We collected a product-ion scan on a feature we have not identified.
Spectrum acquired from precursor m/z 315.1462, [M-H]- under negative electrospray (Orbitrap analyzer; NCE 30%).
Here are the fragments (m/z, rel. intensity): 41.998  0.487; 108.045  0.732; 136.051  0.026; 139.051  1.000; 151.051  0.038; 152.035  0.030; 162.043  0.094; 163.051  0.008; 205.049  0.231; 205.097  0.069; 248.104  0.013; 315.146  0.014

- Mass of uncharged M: 316.1535
- Precursor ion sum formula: C16H19N4O3-
- Main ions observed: 205.097 C11H13N2O2-, 162.043 C8H6N2O2-, 151.051 C7H7N2O2-, 139.051 C6H7N2O2-, 108.045 C6H6NO-, 41.998 CNO-
- Interpret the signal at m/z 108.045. C6H6NO-
- Which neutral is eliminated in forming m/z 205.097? C5H6N2O
- Which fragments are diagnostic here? 41.998 = cyanate
- what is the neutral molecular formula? C16H20N4O3
- From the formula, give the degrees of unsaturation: 9
- Can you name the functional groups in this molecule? amide, pyridine
- Translate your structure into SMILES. c1(C(=O)NC(c2nc(C3CC3)no2)C(C)C)cccc(=O)n1C
